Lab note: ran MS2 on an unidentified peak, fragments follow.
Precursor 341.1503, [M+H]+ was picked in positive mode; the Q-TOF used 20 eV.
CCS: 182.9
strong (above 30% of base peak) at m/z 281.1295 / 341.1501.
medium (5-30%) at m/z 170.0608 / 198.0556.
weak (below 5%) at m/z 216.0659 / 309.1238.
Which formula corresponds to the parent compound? C19H20N2O4
Can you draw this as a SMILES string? COC(=O)C1(C)CCCN1C(=O)c1ccc(Oc2ccccc2)cn1
